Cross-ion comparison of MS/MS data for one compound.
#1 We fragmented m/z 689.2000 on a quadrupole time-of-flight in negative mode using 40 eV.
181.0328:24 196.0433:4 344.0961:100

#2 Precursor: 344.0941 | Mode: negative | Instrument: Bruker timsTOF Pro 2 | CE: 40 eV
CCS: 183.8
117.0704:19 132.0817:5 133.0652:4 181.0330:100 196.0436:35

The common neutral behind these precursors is 345.1036 from 689.2000 as [2M-H]-, 345.1014 from 344.0941 as [M-H]-.
formula: C18H19NO4S
fragments: from the [2M-H]- precursor, 344.0961 C18H18NO4S-; 196.0433 C9H10NO2S-; 181.0328 C9H9O2S-
smiles: O=C(O)C(Cc1ccccc1)NS(=O)(=O)c1ccc2c(c1)CCC2
name: (2R)-2-(2,3-dihydro-1H-indene-5-sulfonamido)-3-phenylpropanoic acid
